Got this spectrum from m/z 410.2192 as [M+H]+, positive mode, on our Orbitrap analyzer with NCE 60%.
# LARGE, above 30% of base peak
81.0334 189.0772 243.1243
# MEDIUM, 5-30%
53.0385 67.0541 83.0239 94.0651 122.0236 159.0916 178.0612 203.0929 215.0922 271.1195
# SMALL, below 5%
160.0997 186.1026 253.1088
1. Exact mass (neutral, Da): 409.2114
2. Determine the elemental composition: C22H27N5O3
3. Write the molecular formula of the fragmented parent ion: C22H28N5O3+
4. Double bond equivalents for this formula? 12
5. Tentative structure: C1(C(=O)NC(C)CCc2ccco2)CCCN(c2ccc(-c3nc(C)no3)cn2)C1
